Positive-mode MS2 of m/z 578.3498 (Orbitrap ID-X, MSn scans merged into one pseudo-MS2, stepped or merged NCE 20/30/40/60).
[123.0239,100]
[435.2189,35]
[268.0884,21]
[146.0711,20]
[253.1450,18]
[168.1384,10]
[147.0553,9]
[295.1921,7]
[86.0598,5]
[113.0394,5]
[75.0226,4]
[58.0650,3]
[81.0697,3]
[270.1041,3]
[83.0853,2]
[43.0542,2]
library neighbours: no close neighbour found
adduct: [M+H]+
formula: C33H44FN5O3
class: Benzene and substituted derivatives / Benzoic acids and derivatives
name: Belizatinib
smiles: CC(C)NC(=O)C1CCC(n2c(NC(=O)c3ccc(F)cc3)nc3ccc(CN4CCC(C(C)(C)O)CC4)cc32)CC1
